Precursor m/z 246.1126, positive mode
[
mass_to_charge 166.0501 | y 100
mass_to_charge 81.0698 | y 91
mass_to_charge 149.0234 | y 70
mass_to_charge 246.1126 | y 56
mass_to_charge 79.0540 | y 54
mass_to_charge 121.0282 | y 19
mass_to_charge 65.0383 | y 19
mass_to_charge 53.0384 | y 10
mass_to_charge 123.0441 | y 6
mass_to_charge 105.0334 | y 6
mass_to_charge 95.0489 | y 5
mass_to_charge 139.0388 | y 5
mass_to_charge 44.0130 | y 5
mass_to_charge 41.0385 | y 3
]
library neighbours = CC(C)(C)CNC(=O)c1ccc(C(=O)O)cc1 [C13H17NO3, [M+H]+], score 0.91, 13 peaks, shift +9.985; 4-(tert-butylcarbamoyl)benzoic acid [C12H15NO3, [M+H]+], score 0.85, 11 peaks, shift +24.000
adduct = [M+H]+
neutral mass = 245.1052
formula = C14H15NO3
fragments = 166.0501 C8H8NO3+; 149.0234 C8H5O3+; 81.0698 C6H9+
diagnostic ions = 105.0334 = benzoyl
rdbe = 8
smiles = O=C(O)c1cccc(C(=O)NC2CC=CCC2)c1
instrument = Orbitrap ID-X
collision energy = stepped or merged NCE 20/30/60
